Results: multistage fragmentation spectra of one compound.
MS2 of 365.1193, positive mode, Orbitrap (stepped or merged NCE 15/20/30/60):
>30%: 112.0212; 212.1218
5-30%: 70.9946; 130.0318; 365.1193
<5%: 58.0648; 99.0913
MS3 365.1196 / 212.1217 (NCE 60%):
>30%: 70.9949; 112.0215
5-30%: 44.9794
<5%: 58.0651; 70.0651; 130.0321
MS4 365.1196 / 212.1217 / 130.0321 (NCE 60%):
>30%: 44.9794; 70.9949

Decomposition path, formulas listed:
C17H22ClN4OS+, minus C7H4ClNO gives C10H18N3S+
Precursor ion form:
[M+H]+
Which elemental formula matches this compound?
C17H21ClN4OS
Best-matching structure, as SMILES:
Cc1nc(CN2CCCN(C(=O)Nc3cccc(Cl)c3)CC2)cs1
